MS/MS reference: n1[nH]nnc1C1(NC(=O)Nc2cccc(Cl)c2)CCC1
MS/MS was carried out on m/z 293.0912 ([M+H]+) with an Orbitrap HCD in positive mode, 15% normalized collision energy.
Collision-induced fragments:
67.0539 3
70.0648 9
95.0600 10
123.0661 13
128.0257 38
140.0926 100
166.0720 10
293.0913 4
